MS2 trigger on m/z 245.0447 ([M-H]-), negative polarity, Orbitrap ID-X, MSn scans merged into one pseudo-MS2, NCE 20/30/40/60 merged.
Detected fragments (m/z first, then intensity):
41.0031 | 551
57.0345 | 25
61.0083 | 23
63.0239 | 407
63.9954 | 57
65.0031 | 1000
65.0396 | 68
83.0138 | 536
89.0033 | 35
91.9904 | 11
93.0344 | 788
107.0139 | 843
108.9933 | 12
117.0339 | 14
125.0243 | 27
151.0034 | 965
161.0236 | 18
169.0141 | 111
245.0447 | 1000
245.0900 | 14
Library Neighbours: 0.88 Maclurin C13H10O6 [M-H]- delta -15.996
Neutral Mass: 246.0528
Formula: C13H10O5
Precursor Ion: C13H9O5-
Class: Benzene and substituted derivatives
Np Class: Polyketides / Phloroglucinols / Acyl phloroglucinols
Name: iriflophenone
Smiles: O=C(c1ccc(O)cc1)c1c(O)cc(O)cc1O
